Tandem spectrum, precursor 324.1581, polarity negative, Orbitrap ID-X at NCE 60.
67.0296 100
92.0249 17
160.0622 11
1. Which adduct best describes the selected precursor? [M-H]-
2. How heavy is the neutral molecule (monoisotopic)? 325.1651
3. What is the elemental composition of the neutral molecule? C16H19N7O
4. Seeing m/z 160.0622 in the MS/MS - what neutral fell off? C9H12N2O
5. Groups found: alcohol, imidazole, pyrazole, pyrimidine
6. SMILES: OC1CC(Cn2cccn2)CC1Nc1nccc(-n2ccnc2)n1
